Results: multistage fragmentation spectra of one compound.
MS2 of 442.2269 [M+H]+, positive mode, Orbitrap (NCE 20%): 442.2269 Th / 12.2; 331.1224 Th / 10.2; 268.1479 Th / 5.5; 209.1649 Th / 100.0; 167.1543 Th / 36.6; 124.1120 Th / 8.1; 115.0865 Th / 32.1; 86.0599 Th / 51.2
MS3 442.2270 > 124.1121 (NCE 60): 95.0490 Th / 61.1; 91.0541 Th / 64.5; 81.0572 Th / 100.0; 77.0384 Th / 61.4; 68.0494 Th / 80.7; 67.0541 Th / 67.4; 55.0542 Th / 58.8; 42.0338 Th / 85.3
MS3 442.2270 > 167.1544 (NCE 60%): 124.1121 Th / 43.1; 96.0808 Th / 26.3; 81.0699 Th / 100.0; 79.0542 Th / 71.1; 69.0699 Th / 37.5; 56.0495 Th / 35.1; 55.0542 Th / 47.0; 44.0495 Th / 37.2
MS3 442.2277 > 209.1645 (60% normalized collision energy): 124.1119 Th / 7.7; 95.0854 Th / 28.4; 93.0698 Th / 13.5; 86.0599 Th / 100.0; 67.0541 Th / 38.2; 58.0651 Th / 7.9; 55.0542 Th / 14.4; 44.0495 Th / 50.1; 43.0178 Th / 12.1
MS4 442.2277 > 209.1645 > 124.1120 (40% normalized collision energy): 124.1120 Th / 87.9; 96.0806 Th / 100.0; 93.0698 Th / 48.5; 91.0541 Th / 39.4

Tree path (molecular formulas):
C23H32N5O2S+ -(C15H18N4O2S)-> C8H14N+
C23H32N5O2S+ -(C13H13N3O2S)-> C10H19N2+
C23H32N5O2S+ -(C11H11N3OS)-> C12H21N2O+ -(C4H7NO)-> C8H14N+
Give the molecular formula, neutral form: C23H31N5O2S. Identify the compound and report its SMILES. CC(=O)N1CCN(Cc2nnc(C(=O)NCc3ccc(C)cc3)s2)CC12CCCCC2.
